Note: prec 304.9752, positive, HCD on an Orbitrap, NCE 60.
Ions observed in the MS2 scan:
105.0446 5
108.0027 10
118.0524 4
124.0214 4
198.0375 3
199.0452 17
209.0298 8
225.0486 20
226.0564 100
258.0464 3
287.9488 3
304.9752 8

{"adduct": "[M+H]+", "neutral_losses": "Br (a bromine radical) to 226.0564, BrH (hydrogen bromide) to 225.0486", "formula": "C13H9BrN2S", "smiles": "Nc1ccc(-c2nc3ccc(Br)cc3s2)cc1"}
